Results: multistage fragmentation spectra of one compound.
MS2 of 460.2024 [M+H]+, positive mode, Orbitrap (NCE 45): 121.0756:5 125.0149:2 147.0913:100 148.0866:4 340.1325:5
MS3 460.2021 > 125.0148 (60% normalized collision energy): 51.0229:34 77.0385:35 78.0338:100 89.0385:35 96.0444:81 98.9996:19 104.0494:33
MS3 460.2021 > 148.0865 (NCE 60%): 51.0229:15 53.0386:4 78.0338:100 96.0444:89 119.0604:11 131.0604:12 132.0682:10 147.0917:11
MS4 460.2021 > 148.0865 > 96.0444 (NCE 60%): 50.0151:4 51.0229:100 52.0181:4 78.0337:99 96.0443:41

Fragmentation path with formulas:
C25H27ClN7+ -(C18H21N7)-> C7H6Cl+
C25H27ClN7+ -(C17H17ClN4)-> C8H10N3+
formula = C25H26ClN7
class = Organoheterocyclic compounds > Diazinanes > Piperazines
smiles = Clc1ccc(Cc2nc3nc4c(c(N5CCN(c6ccccn6)CC5)n3n2)CCCC4)cc1
name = 1-{2-[(4-CHLOROPHENYL)METHYL]-5H,6H,7H,8H-[1,2,4]TRIAZOLO[3,2-B]QUINAZOLIN-9-YL}-4-(PYRIDIN-2-YL)PIPERAZINE
